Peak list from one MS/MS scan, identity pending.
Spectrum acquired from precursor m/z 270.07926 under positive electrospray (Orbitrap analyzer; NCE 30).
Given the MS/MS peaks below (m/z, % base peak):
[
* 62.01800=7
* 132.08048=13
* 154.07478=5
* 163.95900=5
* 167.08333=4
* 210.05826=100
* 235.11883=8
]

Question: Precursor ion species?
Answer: [M+H]+
Question: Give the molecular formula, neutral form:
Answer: C12H15NO4S
Question: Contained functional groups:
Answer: carboxylic acid, sulfonamide, benzene ring
Question: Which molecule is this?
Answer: 2-(2-methanesulfonyl-1,2,3,4-tetrahydroisoquinolin-1-yl)acetic acid
Question: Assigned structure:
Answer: CS(=O)(=O)N1CCc2ccccc2C1CC(=O)O
